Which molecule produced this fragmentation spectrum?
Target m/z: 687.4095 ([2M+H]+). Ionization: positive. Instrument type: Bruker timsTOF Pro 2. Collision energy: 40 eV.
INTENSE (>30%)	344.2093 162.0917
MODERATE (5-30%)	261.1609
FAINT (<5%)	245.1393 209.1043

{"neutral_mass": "343.2008", "precursor_ion": "C36H51N10O4+", "fragments": "344.2093 C18H26N5O2+, 261.1609 C15H21N2O2+, 162.0917 C10H12NO+", "formula": "C18H25N5O2", "rdbe": "9", "groups": "amide; methoxy; pyrrolidine", "smiles": "COC1CC(c2nncn2C)N(C(=O)c2cccn2C2CCCC2)C1"}
